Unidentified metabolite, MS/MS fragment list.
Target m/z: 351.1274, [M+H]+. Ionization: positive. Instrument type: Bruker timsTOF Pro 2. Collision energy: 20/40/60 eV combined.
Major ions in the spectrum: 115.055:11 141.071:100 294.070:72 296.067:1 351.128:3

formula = C21H19ClN2O
smiles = O=C(NC1CC1)c1ccc(NCc2cccc3ccccc23)cc1Cl
